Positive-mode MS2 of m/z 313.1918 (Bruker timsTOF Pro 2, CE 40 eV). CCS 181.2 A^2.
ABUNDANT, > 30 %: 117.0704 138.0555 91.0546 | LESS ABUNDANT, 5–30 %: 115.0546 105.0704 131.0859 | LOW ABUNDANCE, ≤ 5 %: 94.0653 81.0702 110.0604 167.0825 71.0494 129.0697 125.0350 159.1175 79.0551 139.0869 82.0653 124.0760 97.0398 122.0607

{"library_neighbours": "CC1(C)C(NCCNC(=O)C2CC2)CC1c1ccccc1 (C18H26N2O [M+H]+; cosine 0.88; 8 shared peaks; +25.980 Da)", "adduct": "[M+H]+", "neutral_mass": "312.1838", "candidate_formulas": "C11H26ClFN6O (+1.5 ppm), C19H24N2O2 (+2.4 ppm), C12H21FN8O (+7.3 ppm); 26 CHNOPSFCl formulas within 10 ppm", "formula": "C19H24N2O2", "fragments": "138.0555 C7H8NO2+; 117.0704 C9H9+; 91.0546 C7H7+", "diagnostic_ions": "91.0546 = benzyl/tropylium", "rdbe": "9", "name": "2-methyl-4-phenyl-1-[5-(propan-2-yl)-1,2-oxazole-3-carbonyl]piperidine", "smiles": "C1CN(C(=O)c2cc(C(C)C)on2)C(C)CC1c1ccccc1"}
